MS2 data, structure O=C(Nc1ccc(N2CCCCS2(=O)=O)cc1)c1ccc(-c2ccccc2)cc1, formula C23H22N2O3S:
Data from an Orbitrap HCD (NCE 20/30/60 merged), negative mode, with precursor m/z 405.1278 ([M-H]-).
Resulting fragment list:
405.127 53% C23H21N2O3S-
341.165 35% C23H21N2O-
339.150 29% C23H19N2O-
313.134 11% C21H17N2O-
185.071 3%
64.970 28% HO2S-
63.962 100% O2S-
